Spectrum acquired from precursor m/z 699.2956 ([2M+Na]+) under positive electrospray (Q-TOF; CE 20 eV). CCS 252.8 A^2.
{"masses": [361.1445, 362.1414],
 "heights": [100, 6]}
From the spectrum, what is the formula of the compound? C19H19FN4O. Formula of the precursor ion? C38H38F2N8NaO2+.
